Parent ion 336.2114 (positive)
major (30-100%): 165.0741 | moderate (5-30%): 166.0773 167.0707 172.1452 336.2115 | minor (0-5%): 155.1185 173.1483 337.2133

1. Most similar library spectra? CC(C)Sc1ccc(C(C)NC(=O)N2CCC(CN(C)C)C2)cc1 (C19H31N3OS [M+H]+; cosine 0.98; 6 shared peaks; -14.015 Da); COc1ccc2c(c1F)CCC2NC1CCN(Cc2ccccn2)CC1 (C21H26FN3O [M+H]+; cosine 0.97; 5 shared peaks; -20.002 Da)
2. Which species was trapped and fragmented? [M+H]+
3. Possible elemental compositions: C18H29N3OS (+3.0 ppm), C20H27F2NO (-5.8 ppm), C15H27F2N3O3 (+6.2 ppm); 21 CHNOPSFCl formulas within 10 ppm
4. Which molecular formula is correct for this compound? C18H29N3OS
5. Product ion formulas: 172.1452 C8H18N3O+; 165.0741 C10H13S+; 155.1185 C8H15N2O+
6. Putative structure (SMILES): C1(CN(C)C)CCN(C(=O)NC(C)c2ccc(SCC)cc2)C1
7. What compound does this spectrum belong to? 3-[(dimethylamino)methyl]-N-{1-[4-(ethylsulfanyl)phenyl]ethyl}pyrrolidine-1-carboxamide
8. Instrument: Bruker timsTOF Pro 2
9. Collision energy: 20 eV
10. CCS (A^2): 181.2
